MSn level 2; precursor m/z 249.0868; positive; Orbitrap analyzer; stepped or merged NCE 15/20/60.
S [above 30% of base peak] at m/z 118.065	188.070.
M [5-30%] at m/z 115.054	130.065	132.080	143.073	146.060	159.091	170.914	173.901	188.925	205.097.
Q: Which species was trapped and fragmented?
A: [M+H]+
Q: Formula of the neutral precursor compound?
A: C12H12N2O4
Q: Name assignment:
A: 3-(2,5-dioxo-4-phenylimidazolidin-4-yl)propanoic acid
Q: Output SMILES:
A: O=C(O)CCC1(c2ccccc2)NC(=O)NC1=O
